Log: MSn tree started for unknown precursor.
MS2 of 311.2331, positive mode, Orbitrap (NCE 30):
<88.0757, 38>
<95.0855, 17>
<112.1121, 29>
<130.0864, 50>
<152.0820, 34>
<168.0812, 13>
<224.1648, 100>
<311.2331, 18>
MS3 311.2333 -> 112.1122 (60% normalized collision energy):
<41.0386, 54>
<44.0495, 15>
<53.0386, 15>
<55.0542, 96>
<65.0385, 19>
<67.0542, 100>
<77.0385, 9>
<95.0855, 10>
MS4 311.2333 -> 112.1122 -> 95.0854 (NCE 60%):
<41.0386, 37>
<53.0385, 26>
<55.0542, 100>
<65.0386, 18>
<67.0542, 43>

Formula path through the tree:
C17H31N2O3+ -(C10H17NO3)-> C7H14N+ -(H3N)-> C7H11+
1. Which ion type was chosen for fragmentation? [M+H]+
2. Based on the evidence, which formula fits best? C17H30N2O3
3. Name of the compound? N-{[1-(morpholin-4-yl)cyclohexyl]methyl}oxane-3-carboxamide
4. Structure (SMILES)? O=C(NCC1(N2CCOCC2)CCCCC1)C1CCCOC1
